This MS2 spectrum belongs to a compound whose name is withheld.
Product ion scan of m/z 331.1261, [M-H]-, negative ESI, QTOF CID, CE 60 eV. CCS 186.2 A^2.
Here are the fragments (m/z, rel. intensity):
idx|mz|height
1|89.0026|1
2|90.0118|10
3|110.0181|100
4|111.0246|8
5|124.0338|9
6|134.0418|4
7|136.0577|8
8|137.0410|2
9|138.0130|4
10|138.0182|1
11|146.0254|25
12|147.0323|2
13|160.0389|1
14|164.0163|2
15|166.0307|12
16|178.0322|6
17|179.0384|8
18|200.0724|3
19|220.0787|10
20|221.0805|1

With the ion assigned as [M-H]-, the free molecule has mass 331.1261 + 1.0073 = 332.1334.
Taking C18H18F2N2O2 from the 64 candidates at 10 ppm (-0.8 ppm error, RDBE 10).
Main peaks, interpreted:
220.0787 C12H11FNO2-, loss of C6H6FN
179.0384 C9H6FNO2-, loss of C9H11FN
178.0322 C9H5FNO2-, loss of C9H12FN
166.0307 C8H5FNO2-, loss of C10H12FN
146.0254 C8H4NO2-, loss of C10H13F2N
Hence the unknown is O=C(c1ccc(O)cc1F)N1CCC(Nc2ccc(F)cc2)CC1, corresponding to C18H18F2N2O2.
